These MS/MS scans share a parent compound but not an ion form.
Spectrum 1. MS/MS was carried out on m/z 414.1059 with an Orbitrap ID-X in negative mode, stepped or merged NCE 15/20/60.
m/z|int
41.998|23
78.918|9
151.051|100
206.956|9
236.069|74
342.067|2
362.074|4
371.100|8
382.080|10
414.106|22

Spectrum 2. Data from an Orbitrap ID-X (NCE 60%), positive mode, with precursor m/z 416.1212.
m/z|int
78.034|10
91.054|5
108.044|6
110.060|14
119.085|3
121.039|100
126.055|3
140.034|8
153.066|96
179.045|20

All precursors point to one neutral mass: 415.1132 from 414.1059 as [M-H]-, 415.1139 from 416.1212 as [M+H]+.
{"formula": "C21H16F3N3O3", "fragments": "from the [M-H]- precursor, 382.080 C20H11F3N3O2-; 362.074 C20H10F2N3O2-; 236.069 C13H9F3N-; 151.051 C7H7N2O2-; 41.998 CNO-", "smiles": "COc1ccncc1C(=O)NC(=O)Nc1ccc(-c2ccccc2)c(C(F)(F)F)c1", "name": "S1P1 Agonist III"}
